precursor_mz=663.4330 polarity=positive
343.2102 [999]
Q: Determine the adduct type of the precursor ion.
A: [2M+Na]+
Q: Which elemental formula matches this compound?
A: C17H28N4O2
Q: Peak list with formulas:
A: 343.2102 C17H28N4NaO2+
Q: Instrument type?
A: Bruker timsTOF Pro 2
Q: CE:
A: 20/40/60 eV combined
Q: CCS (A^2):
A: 264.0
